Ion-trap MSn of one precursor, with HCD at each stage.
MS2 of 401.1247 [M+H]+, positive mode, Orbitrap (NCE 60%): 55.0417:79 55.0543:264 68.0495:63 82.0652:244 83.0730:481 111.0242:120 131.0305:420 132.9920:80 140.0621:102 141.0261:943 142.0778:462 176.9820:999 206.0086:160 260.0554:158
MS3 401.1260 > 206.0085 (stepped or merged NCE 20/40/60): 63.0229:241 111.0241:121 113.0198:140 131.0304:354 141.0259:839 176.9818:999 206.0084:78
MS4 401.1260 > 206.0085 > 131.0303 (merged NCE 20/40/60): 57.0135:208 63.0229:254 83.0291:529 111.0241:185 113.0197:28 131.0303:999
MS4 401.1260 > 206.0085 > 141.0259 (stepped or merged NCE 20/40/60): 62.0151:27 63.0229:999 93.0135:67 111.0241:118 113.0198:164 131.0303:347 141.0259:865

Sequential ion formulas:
C17H20F3N4O2S+ -(C10H14FN3)-> C7H6F2NO2S+
Formula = C17H19F3N4O2S
Smiles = Cc1ncnc(N(C)C2CCCN(S(=O)(=O)c3cc(F)cc(F)c3)C2)c1F
